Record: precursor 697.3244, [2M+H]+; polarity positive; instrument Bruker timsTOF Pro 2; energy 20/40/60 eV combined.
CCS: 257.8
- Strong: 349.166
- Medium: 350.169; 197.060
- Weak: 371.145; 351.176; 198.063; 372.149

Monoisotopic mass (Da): 348.1586
So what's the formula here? C20H20N4O2
Deduce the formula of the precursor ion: C40H41N8O4+
Main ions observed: 349.166 C20H21N4O2+; 197.060 C13H9O2+
Functional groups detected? amide, benzene ring
Connectivity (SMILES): CCc1nnc2n1CCN(C(=O)c1cccc(Oc3ccccc3)c1)C2
